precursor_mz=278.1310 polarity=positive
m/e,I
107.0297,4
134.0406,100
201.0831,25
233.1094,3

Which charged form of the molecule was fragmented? [M+H]+
Formula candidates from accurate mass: C9H19F4N3S (+0.5 ppm), C14H16FN3O2 (+3.9 ppm), C17H15N3O (+8.0 ppm); 18 CHNOPSFCl formulas within 10 ppm
Chemical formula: C14H16FN3O2
What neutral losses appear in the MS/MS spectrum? CH3NO (formamide (or NH3 + CO)) to 233.1094
In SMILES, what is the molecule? COC1CC(C(N)=O)N(Cc2ccc(C#N)cc2F)C1
Which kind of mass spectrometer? Bruker timsTOF Pro 2
Energy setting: 40 eV
